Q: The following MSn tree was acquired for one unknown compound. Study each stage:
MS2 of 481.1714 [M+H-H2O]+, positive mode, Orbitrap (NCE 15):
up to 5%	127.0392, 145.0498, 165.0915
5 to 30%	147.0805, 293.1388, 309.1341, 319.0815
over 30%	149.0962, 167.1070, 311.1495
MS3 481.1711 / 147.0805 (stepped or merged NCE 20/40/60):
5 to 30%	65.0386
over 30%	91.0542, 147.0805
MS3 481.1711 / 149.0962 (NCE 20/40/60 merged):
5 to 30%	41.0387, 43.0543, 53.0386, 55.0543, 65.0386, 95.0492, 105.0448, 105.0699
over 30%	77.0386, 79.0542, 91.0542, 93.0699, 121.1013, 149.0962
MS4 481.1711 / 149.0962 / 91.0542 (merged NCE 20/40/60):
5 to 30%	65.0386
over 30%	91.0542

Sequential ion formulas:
C23H29O11+, minus C13H18O10 gives C10H11O+
C23H29O11+, minus C13H16O10 gives C10H13O+, minus C3H6O gives C7H7+
FORMULA: C23H30O12
CLASS: Hydrolyzable tannins
NP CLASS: Shikimates and Phenylpropanoids / Phenolic acids (C6-C1)
NAME: cypellocarpin A
SMILES: OC(C)(C)C1CC=C(C(=O)OCC2OC(Oc3cc(C(=O)O)cc(O)c3O)C(O)C(O)C2O)CC1
REPORTED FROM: Eucalyptus globulus, Eucalyptus cypellocarpa, Eucalyptus camaldulensis
